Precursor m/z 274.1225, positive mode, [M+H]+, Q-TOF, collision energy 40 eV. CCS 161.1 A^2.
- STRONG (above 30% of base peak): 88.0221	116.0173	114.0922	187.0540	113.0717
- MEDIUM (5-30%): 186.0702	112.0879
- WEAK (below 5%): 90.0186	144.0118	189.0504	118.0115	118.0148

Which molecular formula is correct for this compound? C11H19N3O3S. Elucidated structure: CC(C)C(=O)NCCNC(=O)CN1CSCC1=O.
